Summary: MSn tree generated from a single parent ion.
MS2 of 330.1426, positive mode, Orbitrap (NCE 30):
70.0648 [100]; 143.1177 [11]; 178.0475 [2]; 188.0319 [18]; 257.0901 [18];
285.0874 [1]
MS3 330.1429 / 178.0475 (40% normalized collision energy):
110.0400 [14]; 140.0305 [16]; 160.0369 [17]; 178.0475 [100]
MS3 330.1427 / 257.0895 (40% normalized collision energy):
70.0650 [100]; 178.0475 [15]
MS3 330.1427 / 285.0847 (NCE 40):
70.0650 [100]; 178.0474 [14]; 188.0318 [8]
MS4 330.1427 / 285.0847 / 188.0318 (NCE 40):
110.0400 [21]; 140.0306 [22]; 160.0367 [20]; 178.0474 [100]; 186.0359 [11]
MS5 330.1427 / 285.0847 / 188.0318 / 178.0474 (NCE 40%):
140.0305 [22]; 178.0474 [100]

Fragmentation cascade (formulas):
C15H19F3N3O2+, minus C3H7NO gives C12H12F3N2O+
C15H19F3N3O2+, minus C2H7N gives C13H12F3N2O2+, minus C5H7NO gives C8H5F3NO+
Adduct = [M+H]+
Formula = C15H18F3N3O2
Smiles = CN(C)C(=O)C1CCCN1C(=O)Cc1cccc(C(F)(F)F)n1
